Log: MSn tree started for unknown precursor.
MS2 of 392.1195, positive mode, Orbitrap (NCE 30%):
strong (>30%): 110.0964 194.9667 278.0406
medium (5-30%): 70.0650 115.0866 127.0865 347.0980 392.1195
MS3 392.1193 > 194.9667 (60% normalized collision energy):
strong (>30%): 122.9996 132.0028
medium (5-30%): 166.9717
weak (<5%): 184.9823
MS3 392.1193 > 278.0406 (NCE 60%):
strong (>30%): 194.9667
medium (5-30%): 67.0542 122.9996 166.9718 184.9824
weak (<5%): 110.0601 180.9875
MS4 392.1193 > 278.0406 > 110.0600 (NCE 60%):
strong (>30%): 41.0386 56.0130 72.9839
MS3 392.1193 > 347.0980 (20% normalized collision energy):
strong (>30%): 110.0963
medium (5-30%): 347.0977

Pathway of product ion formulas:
C19H23ClN3O2S+ -(C10H19N3O)-> C9H4ClOS+
C19H23ClN3O2S+ -(C5H10N2O)-> C14H13ClNOS+ -(C8H5ClS)-> C6H8NO+
C19H23ClN3O2S+ -(CH3NO)-> C18H20ClN2OS+
Adduct: [M+H]+
Formula: C19H22ClN3O2S
Smiles: NC(=O)C1CCCN1C1CCN(C(=O)c2cc3c(Cl)cccc3s2)CC1
Name: 1-[1-(4-chloro-1-benzothiophene-2-carbonyl)piperidin-4-yl]pyrrolidine-2-carboxamide
